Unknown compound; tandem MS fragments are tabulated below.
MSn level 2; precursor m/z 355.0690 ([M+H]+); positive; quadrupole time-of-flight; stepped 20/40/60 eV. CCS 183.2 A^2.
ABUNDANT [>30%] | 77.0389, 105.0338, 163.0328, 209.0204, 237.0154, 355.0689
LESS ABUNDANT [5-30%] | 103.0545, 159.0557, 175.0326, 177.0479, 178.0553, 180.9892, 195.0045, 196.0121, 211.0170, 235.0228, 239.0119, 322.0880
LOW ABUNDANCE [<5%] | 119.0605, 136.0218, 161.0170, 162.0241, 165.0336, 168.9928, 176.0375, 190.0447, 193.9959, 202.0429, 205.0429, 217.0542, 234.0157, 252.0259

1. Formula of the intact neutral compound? C17H14N4OS2
2. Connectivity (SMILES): n1cnc(SCc2nnc(-c3ccccc3)o2)c2c(C)c(C)sc12
